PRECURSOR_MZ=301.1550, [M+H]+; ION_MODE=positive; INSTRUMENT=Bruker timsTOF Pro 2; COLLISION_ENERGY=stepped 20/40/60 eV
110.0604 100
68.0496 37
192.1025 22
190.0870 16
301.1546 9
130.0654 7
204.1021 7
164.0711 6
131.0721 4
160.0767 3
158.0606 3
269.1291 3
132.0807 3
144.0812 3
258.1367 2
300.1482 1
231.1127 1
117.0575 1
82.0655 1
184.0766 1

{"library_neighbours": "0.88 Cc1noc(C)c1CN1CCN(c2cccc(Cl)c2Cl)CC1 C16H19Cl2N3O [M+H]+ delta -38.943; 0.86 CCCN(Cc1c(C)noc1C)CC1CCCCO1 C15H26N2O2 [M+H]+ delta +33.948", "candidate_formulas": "C17H20N2O3 (+1.1 ppm), C14H21FN2O4 (-2.7 ppm), C15H25O4P (-4.4 ppm), C17H23ClF2 (+7.0 ppm); 32 CHNOPSFCl formulas within 10 ppm", "formula": "C17H20N2O3", "precursor_ion": "C17H21N2O3+", "smiles": "COC(=O)c1cccc2c1CCCN2Cc1c(C)noc1C"}
